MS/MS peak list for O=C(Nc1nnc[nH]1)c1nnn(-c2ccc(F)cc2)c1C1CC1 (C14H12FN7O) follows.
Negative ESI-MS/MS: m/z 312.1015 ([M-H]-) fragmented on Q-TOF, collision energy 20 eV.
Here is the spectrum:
93.020 [11] C3HN4-
109.016 [100] C3HN4O-
147.068 [14]
174.073 [68]
201.085 [8]
202.066 [27]
256.099 [22]
312.103 [10] C14H11FN7O-
Ion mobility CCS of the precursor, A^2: 174.1
